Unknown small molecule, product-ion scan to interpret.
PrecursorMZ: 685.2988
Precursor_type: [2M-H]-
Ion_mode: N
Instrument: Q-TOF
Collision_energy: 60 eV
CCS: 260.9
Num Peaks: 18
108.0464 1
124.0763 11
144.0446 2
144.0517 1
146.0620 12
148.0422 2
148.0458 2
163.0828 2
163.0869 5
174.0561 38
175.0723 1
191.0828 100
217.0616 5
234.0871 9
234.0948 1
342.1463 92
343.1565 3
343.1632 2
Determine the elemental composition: C18H21N3O4. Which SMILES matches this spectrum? Cc1ccc(C(C)NC(=O)NC(C)c2ccc3c(c2)NC(=O)CO3)o1. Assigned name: 3-[1-(5-methylfuran-2-yl)ethyl]-1-[1-(3-oxo-3,4-dihydro-2H-1,4-benzoxazin-6-yl)ethyl]urea.
